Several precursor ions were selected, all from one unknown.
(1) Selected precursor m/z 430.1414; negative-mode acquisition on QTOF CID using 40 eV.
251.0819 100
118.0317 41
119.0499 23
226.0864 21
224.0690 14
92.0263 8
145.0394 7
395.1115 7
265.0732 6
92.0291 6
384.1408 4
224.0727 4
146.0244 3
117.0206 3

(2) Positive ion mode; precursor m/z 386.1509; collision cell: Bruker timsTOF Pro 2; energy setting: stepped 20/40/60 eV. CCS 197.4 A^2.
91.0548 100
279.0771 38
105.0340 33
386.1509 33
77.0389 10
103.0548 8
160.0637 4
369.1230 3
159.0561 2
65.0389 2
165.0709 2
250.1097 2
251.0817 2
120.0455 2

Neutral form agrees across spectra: 385.1432 from 430.1414 as [M+HCOO]-; 385.1436 from 386.1509 as [M+H]+.
{"formula": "C23H19N3O3", "fragments": "from the [M+H]+ precursor, 279.0771 C16H11N2O3+, 160.0637 C9H8N2O+, 105.0340 C7H5O+, 91.0548 C7H7+, 77.0389 C6H5+", "smiles": "O=C(NCc1ccccc1)c1cccc(OCc2nnc(-c3ccccc3)o2)c1", "name": "N-benzyl-3-[(5-phenyl-1,3,4-oxadiazol-2-yl)methoxy]benzamide"}
